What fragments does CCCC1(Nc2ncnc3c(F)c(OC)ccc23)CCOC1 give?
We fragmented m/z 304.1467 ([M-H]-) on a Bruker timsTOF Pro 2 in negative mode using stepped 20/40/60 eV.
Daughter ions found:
> 30 %: 304.1470 [C16H19FN3O2-]
5–30 %: 157.0285 170.0365 [C9H4N3O-] 177.0354 188.0274 189.0458 190.0433 [C9H5FN3O-] 216.0584 [C11H7FN3O-] 222.1042 [C14H12N3-] 244.0899 [C13H11FN3O-] 246.0707 [C12H9FN3O2-] 274.1363 [C15H17FN3O-]
CCS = 172.8
